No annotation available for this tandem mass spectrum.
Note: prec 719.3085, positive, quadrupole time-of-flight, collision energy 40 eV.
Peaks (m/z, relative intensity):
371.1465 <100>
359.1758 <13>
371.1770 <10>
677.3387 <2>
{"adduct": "[2M+Na]+", "formula": "C20H20N4O2", "smiles": "Cc1ccc(NC(=O)CN(C)C(=O)c2cccc(-n3cccn3)c2)cc1"}
